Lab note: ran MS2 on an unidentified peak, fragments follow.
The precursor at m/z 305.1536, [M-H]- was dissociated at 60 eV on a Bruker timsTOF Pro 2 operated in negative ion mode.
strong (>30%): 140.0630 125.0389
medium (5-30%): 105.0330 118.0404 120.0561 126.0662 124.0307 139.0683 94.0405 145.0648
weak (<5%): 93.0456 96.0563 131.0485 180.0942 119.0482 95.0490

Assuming [M-H]-, subtracting the adduct gives 305.1536 + 1.0073 = 306.1609 Da for the neutral.
Elemental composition C14H19FN6O (+1.4 ppm, RDBE 8), picked from 25 formulas within 10 ppm.
Assigned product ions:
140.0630 C6H7FN3-, loss of C8H11N3O
126.0662 C5H8N3O-, loss of C9H10FN3
124.0307 C5H3FN3-, loss of C9H15N3O
120.0561 C6H6N3-, loss of C8H12FN3O
118.0404 C6H4N3-, loss of C8H14FN3O
Fragment-to-structure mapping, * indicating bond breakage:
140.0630 *Nc1ncnc(CC)c1F
124.0307 *Cc1ncnc(N*)c1F
Answer: C14H19FN6O, CCc1ncnc(NC2CCc3nc(COC)nn3C2)c1F
